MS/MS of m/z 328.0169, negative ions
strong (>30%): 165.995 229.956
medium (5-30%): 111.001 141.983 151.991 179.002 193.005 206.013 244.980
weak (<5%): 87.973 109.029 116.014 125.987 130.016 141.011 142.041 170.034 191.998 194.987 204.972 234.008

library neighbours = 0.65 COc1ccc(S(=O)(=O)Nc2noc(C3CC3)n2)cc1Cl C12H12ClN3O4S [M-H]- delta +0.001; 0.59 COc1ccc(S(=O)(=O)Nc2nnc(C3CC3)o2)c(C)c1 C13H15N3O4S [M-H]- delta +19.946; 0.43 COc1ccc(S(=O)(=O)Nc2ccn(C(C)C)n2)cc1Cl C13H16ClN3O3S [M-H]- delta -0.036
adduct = [M-H]-
neutral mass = 329.0237
formula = C12H12ClN3O4S
smiles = COc1cnc(NS(=O)(=O)c2ccc(OC)c(Cl)c2)nc1
instrument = Bruker timsTOF Pro 2
collision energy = 60 eV
ccs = 173.5
